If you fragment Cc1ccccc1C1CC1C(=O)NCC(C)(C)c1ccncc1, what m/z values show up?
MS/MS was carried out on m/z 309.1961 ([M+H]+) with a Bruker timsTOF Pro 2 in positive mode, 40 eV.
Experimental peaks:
**INTENSE, 30-100%** 106.066 [C7H8N+], 121.089 [C8H11N+], 122.097 [C8H12N+], 131.086 [C10H11+], 134.097 [C9H12N+], 141.070 [C11H9+], 144.058 [C10H8O+], 159.081 [C11H11O+]
